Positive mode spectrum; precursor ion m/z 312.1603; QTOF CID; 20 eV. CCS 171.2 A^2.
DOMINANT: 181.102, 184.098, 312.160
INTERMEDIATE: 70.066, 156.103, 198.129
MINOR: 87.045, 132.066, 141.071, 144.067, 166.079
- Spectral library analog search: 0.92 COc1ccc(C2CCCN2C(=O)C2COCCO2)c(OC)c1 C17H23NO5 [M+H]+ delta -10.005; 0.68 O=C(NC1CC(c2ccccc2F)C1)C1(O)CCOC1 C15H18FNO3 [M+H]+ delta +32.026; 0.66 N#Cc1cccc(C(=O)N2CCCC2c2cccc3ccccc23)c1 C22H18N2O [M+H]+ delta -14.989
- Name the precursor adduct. [M+H]+
- Neutral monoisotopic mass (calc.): 311.1521
- Formulas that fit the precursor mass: C19H21NO3 (+2.8 ppm), C17H23F2NS (+3.5 ppm), C9H19F6N5 (-4.6 ppm); 27 CHNOPSFCl formulas within 10 ppm
- Formula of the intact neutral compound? C19H21NO3
- Marker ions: 70.066 = pyrrolinium (proline/pyrrolidine immonium)
- Compound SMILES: c1cc(C2CCCN2C(=O)C2COCCO2)c2ccccc2c1
